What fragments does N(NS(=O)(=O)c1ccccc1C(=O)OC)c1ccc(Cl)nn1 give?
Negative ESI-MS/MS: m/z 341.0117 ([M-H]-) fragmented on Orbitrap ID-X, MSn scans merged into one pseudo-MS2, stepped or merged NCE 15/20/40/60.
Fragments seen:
79.9570  10 (O3S-); 107.0499  35 (C7H7O-); 118.0294  17; 125.0062  7 (C6H5OS-); 151.0394  26; 181.9909  16 (C7H4NO3S-); 199.0060  16; 245.0225  100; 308.9839  30
